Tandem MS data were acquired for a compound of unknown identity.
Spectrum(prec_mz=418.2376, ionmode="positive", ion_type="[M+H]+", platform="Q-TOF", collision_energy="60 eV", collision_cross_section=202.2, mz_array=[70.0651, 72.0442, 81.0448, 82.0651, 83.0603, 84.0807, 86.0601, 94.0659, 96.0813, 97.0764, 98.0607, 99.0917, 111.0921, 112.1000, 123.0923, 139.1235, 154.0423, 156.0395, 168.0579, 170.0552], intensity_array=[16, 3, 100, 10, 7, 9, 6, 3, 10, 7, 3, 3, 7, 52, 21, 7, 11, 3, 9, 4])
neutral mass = 417.2295
precursor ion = C22H33ClN5O+
fragments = 154.0423 C8H9ClN+, 123.0923 C7H11N2+, 112.1000 C6H12N2+, 96.0813 C6H10N+, 84.0807 C5H10N+, 82.0651 C5H8N+, 81.0448 C4H5N2+, 70.0651 C4H8N+
formula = C22H32ClN5O
rdbe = 9
groups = amide, tertiary amine, benzene ring, imidazole, aryl chloride
smiles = Cc1ccc(Cl)cc1NC(=O)C(C)N1CCCN(Cc2nccn2C(C)C)CC1
